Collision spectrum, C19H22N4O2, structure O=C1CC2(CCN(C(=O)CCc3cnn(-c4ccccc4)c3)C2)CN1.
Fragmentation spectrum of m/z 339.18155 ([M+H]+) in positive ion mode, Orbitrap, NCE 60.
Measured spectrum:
55.01782(3)(C3H3O+)  82.06504(3)(C5H8N+)  95.04909(3)(C6H7O+)  104.04943(3)(C7H6N+)  105.06969(3)  112.07570(7)(C6H10NO+)  117.05732(4)(C8H7N+)  124.07570(4)(C7H10NO+)  128.04952(7)(C9H6N+)  130.06518(12)  141.10228(18)(C7H13N2O+)  145.07611(3)(C9H9N2+)  146.06012(5)(C9H8NO+)  156.06822(3)(C10H8N2+)  157.07609(100)(C10H9N2+)  199.08679(6)(C12H11N2O+)
